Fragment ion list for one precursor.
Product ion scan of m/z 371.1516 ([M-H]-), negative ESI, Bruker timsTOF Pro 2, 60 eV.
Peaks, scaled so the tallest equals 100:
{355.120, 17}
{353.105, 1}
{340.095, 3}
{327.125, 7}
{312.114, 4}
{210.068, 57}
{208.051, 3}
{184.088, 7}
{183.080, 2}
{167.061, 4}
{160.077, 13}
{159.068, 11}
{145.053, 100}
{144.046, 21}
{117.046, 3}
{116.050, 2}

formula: C22H20N4O2
smiles: c1(C(=O)Nc2ccc(Nc3ccncc3)cc2)ccc2c(c1)C(C)(C)C(=O)N2
